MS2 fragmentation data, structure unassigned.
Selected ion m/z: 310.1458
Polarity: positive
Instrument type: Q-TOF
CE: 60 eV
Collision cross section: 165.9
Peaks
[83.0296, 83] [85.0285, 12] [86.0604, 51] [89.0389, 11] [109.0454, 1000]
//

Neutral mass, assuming [M+H]+: 310.1458 - 1.0073 = 309.1385 Da.
There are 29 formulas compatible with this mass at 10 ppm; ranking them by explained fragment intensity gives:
C16H20FNO4 +2.9 ppm, 100%
C14H17F2N5O -5.2 ppm, 100%
C17H16FN5 -1.5 ppm, 99%
C9H17F2N7O3 +7.9 ppm, 99%
C16H20FNO4 or C14H17F2N5O? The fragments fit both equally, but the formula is C16H20FNO4 (+2.9 ppm, RDBE 7).
With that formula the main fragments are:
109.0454 C7H6F+, loss of C9H15NO4; fluorobenzyl
86.0604 C4H8NO+, loss of C12H13FO3
Give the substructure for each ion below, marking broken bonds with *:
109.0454 *Cc1cccc(F)c1
86.0604 *C1CN(*)CCO1
The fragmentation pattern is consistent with CC(Cc1cccc(F)c1)C(=O)N1CCOC(CC(=O)O)C1, formula C16H20FNO4.
